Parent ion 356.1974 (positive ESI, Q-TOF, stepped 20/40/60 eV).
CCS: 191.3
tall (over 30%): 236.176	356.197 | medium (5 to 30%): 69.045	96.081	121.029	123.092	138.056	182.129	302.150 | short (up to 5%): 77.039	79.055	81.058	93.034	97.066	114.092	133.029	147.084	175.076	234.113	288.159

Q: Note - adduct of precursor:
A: [M+H]+
Q: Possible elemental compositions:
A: C20H25N3O3 (+1.5 ppm), C19H30ClNO3 (-3.7 ppm), C16H31ClFNO4 (-6.9 ppm), C17H35Cl2NS (+9.6 ppm); 45 CHNOPSFCl formulas within 10 ppm
Q: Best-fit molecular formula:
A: C20H25N3O3
Q: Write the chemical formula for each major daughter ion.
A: 302.150 C16H20N3O3+, 123.092 C7H11N2+, 121.029 C7H5O2+
Q: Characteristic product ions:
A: 77.039 = phenyl
Q: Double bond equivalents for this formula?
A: 10
Q: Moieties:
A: amide, alcohol, benzene ring, imidazole
Q: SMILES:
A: O=C(NC1CC(Cn2ccnc2)CC1O)c1ccccc1OCC1CC1
